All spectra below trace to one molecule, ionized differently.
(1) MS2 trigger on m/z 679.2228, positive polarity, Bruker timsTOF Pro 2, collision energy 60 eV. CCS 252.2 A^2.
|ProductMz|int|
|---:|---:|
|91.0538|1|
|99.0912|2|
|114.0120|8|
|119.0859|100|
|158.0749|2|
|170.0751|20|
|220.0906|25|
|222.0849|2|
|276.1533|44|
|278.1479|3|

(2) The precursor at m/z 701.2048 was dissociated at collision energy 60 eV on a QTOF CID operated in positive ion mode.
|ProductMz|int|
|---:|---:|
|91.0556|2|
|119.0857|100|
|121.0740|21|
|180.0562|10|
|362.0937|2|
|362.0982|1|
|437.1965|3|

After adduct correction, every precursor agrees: 339.1078 from 679.2228 as [2M+H]+; 339.1078 from 701.2048 as [2M+Na]+.
- Anyone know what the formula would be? C15H21N3O2S2
- Major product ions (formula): from the [2M+H]+ precursor, 119.0859 C9H11+, 114.0120 C3H4N3S+
- Translate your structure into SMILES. Cc1cccc(C)c1CS(=O)(=O)c1nnc(NCC(C)C)s1
